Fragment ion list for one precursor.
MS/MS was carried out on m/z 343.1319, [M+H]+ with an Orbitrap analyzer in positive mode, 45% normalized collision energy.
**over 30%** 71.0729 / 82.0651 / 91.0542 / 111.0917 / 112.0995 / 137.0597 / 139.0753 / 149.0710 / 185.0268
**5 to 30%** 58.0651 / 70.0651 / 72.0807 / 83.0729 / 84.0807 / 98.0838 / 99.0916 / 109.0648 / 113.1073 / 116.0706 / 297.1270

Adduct [M+H]+ -> M = 343.1319 - 1.0073 = 342.1246 Da
36 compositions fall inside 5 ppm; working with C15H22N2O5S (-0.9 ppm; RDBE 6).
Given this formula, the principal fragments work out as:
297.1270 C14H21N2O3S+, loss of formic acid (or H2O + CO) (CH2O2)
185.0268 C8H9O3S+, loss of C7H14N2O2
112.0995 C6H12N2+, loss of C9H11O5S
111.0917 C6H11N2+, loss of C9H12O5S
91.0542 C7H7+, loss of C8H16N2O5S
82.0651 C5H8N+, loss of C10H15NO5S
71.0729 C4H9N+, loss of C11H14NO5S
70.0651 C4H8N+, loss of C11H15NO5S
58.0651 C3H8N+, loss of C12H15NO5S
Explained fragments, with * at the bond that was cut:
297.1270 *CN1CCCN(S(=O)(=O)c2ccc(OC)c(C)c2)CC1
185.0268 *S(=O)(=O)c1ccc(OC)c(C)c1
112.0995 *CN1CCCN(*)CC1
111.0917 *CN1CCCN(*)CC1
We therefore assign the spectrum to COc1ccc(S(=O)(=O)N2CCCN(CC(=O)O)CC2)cc1C, a compound of formula C15H22N2O5S.
